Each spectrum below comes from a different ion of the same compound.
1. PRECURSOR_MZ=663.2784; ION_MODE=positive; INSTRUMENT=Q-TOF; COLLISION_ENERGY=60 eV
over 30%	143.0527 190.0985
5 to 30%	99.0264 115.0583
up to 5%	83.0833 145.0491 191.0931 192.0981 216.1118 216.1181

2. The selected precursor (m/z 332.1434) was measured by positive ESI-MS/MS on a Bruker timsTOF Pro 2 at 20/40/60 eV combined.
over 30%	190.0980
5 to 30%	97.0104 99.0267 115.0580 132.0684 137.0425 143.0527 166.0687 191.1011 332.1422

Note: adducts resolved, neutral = 331.1356 from 663.2784 as [2M+H]+, 331.1361 from 332.1434 as [M+H]+.
MolecularFormula: C17H21N3O2S. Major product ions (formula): from the [M+H]+ precursor, 190.0980 C10H12N3O+, 143.0527 C7H11OS+, 115.0580 C6H11S+, 99.0267 C5H7S+, 97.0104 C5H5S+. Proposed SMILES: Cc1c[nH]c(=O)n1-c1cccc(NC(=O)CC2CCSCC2)c1.
